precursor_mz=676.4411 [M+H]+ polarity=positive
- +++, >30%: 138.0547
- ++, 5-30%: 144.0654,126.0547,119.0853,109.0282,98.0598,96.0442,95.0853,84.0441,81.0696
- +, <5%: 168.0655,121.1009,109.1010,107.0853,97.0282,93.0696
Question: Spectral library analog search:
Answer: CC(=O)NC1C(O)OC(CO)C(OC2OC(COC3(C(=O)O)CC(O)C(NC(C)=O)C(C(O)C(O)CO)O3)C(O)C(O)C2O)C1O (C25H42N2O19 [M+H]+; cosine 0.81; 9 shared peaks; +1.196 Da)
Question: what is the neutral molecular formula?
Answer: C38H61NO9
Question: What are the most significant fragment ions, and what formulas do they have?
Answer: 144.0654 C6H10NO3+, 138.0547 C7H8NO2+, 126.0547 C6H8NO2+, 98.0598 C5H8NO+, 96.0442 C5H6NO+, 95.0853 C7H11+, 84.0441 C4H6NO+, 81.0696 C6H9+
Question: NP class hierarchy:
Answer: Terpenoids > Triterpenoids
Question: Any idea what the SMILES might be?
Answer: CC(=O)NC1C(OC2CCC3(C)C(CCC4(C)C3CC=C3C5CC(C)(C)CCC5(C(=O)O)C(O)CC34C)C2(C)C)OC(CO)C(O)C1O
Question: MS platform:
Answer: Orbitrap ID-X
Question: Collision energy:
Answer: 60% (normalized)
